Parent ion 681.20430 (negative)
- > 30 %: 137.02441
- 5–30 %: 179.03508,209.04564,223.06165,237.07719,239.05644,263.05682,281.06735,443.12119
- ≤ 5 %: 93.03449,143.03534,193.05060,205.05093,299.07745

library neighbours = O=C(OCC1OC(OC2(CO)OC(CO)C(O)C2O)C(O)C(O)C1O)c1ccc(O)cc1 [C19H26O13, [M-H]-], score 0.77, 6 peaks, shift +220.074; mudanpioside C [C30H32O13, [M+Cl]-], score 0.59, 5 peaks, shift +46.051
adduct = [M-H]-
neutral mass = 682.2109
formula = C31H38O17
precursor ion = C31H37O17-
fragments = 443.12119 C19H23O12-, 239.05644 C11H11O6-, 137.02441 C7H5O3-
diagnostic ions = 179.03508 = caffeate
name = Tenuifoliside A
smiles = COc1cc(C=CC(=O)OC2C(O)C(CO)OC2(CO)OC2OC(COC(=O)c3ccc(O)cc3)C(O)C(O)C2O)cc(OC)c1OC
main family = Polygalaceae
instrument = Orbitrap ID-X
collision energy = NCE 30%
